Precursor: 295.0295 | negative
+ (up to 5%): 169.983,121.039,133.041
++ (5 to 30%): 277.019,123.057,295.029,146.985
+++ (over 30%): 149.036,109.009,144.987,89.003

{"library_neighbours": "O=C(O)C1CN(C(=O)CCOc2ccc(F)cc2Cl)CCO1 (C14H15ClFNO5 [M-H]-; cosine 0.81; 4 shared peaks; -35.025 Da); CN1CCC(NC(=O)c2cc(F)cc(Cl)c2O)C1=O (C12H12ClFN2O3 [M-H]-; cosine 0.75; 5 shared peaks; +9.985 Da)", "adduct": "[M-H]-", "neutral_mass": "296.0364", "candidate_formulas": "C13H10ClFN2O3 (+1.3 ppm), C10H14Cl2F4O (+3.4 ppm), C11H9FN4O3S (-3.9 ppm), C10H17Cl2F3S (-4.2 ppm), C9H16Cl2F2O4 (-8.8 ppm); 71 CHNOPSFCl formulas within 10 ppm", "formula": "C13H10ClFN2O3", "smiles": "Cc1cc(NC(=O)c2cc(F)cc(Cl)c2O)c[nH]c1=O", "name": "3-chloro-5-fluoro-2-hydroxy-N-(5-methyl-6-oxo-1,6-dihydropyridin-3-yl)benzamide", "instrument": "Bruker timsTOF Pro 2", "collision_energy": "40 eV", "ccs": "162.7"}
